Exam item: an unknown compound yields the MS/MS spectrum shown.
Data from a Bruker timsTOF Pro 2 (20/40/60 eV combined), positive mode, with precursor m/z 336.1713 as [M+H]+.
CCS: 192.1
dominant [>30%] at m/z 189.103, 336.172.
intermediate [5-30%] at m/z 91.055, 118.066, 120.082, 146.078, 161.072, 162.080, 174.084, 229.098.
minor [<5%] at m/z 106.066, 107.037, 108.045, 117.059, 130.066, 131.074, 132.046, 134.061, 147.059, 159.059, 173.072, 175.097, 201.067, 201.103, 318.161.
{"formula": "C20H21N3O2", "smiles": "CCc1nc2cc(NC3CCN(c4ccc(C)cc4)C3=O)ccc2o1"}
